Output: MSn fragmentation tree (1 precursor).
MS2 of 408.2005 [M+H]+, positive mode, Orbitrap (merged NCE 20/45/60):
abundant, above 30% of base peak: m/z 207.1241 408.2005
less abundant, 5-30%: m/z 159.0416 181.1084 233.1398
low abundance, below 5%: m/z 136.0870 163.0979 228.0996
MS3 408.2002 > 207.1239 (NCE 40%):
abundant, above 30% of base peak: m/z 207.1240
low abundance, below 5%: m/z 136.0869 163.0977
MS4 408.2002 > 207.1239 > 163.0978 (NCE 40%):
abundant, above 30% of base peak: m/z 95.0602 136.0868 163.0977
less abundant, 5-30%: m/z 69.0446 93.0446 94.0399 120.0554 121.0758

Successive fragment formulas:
C20H25F3N5O+ -(C10H10F3N)-> C10H15N4O+ -(C2H4O)-> C8H11N4+
- Molecular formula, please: C20H24F3N5O
- SMILES: C(F)(F)(F)c1cccc(CN2CCN(c3nccc(N4CCOCC4)n3)CC2)c1
